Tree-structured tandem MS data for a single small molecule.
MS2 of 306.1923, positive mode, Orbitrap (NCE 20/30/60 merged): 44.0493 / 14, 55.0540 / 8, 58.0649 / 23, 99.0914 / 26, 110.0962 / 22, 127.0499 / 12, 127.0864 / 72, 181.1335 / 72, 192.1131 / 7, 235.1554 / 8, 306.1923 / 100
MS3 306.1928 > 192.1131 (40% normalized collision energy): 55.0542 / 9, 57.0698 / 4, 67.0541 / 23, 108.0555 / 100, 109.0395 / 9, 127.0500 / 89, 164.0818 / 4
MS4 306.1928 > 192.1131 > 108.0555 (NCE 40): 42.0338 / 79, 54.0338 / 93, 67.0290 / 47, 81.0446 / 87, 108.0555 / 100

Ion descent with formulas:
C15H24N5O2+ -(C5H10N2O)-> C10H14N3O+ -(C5H8O)-> C5H6N3+
- How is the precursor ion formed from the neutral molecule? [M+H]+
- Suggest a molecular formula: C15H23N5O2
- What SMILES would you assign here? CN1CCC(N2CCC(NC(=O)c3cn(C)cn3)CC2)C1=O
